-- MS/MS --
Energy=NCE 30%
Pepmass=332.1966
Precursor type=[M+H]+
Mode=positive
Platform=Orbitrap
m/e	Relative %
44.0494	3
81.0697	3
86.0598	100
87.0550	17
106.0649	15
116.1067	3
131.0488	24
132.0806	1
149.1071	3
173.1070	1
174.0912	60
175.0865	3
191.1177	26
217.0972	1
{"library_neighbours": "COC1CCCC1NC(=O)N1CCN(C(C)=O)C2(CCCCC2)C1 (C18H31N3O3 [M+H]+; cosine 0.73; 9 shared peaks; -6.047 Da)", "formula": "C18H25N3O3", "fragments": "191.1177 C11H15N2O+; 174.0912 C11H12NO+; 86.0598 C4H8NO+", "rdbe": "8", "smiles": "O=C1CC(c2ccccc2)N(C(=O)NC2CCC(O)CC2)CCN1"}
